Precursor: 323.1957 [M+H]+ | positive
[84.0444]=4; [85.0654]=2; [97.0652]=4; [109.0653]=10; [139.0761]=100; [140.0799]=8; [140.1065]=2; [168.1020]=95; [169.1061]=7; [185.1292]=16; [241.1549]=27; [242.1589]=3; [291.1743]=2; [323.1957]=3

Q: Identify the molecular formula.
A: C17H26N2O4
Q: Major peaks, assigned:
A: 241.1549 C12H21N2O3+, 185.1292 C9H17N2O2+, 168.1020 C9H14NO2+, 139.0761 C8H11O2+, 109.0653 C7H9O+, 97.0652 C6H9O+, 84.0444 C4H6NO+
Q: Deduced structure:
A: COCC(NC(=O)N1CCCOC2CCCC21)c1ccc(C)o1
Q: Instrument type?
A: Bruker timsTOF Pro 2
Q: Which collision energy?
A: 20 eV
Q: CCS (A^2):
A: 175.1
